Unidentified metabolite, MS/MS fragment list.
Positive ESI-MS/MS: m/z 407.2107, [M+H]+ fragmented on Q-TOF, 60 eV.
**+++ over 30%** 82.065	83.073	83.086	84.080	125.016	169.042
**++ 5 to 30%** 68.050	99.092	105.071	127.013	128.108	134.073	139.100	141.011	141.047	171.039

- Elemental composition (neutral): C22H31ClN2O3
- Please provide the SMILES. Cc1cc(Cl)ccc1OC(C)C(=O)N1CCC(NC(=O)C2CCCCC2)CC1
